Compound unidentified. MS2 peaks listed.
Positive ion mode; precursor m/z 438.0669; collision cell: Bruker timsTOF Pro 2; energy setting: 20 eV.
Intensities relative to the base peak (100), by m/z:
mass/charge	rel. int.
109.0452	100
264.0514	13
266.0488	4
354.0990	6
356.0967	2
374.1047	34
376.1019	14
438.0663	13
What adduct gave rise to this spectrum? [M+H]+. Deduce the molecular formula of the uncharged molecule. C17H16ClF4N3O2S. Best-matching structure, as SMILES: N1(c2ncc(C(F)(F)F)cc2Cl)CCN(S(=O)(=O)Cc2ccc(F)cc2)CC1. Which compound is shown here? 1-[3-chloro-5-(trifluoromethyl)pyridin-2-yl]-4-[(4-fluorophenyl)methanesulfonyl]piperazine.
